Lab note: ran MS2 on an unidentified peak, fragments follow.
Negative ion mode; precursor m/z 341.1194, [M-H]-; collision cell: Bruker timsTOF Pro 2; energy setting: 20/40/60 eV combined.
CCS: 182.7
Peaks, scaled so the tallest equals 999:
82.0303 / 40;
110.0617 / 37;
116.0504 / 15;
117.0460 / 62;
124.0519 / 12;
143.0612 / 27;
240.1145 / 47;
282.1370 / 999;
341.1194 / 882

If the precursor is [M-H]-, then M = 341.1194 + 1.0073 = 342.1267 Da.
Accurate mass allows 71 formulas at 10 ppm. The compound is C16H18N6OS (+1.2 ppm, 11 rings plus double bonds).
Which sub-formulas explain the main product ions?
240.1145 C14H14N3O-, loss of C2H3N3S
117.0460 C7H5N2-, loss of C9H12N4OS
110.0617 C6H8NO-, loss of C10H9N5S
82.0303 C4H4NO-, loss of C12H13N5S
Formula C16H18N6OS - structure N#Cc1ccc(N2CCCN(CC(=O)Nc3nncs3)CC2)cc1.
